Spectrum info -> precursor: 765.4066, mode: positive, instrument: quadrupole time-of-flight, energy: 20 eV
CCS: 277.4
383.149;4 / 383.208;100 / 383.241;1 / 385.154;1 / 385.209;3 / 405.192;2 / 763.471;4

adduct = [2M+H]+
formula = C21H26N4O3
precursor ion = C42H53N8O6+
